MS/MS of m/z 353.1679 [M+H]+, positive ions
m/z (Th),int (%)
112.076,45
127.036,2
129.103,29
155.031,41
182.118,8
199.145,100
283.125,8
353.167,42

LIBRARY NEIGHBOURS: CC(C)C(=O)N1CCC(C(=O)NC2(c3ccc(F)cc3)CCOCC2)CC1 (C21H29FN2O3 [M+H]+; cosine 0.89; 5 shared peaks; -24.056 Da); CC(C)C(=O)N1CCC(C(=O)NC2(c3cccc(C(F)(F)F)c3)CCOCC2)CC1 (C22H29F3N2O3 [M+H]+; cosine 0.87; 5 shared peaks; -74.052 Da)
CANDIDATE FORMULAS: C13H20N8O4 (-0.4 ppm), C18H22F2N2O3 (+2.2 ppm), C16H27F2O4P (-2.5 ppm), C12H24N4O8 (+3.4 ppm), C18H25FN2O2S (-4.1 ppm); 57 CHNOPSFCl formulas within 10 ppm
FORMULA: C18H22F2N2O3
FRAGMENTS: 199.145 C10H19N2O2+; 182.118 C10H16NO2+; 155.031 C8H5F2O+; 129.103 C6H13N2O+; 112.076 C6H10NO+
RDBE: 8
GROUPS: amide; benzene ring; piperidine; aryl fluoride
SMILES: C1CN(C(=O)CCC)CCC1C(=O)NC1COc2cc(F)cc(F)c21
NAME: 1-butanoyl-N-(4,6-difluoro-2,3-dihydro-1-benzofuran-3-yl)piperidine-4-carboxamide
INSTRUMENT: Bruker timsTOF Pro 2
COLLISION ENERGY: 20 eV
CCS: 182.7
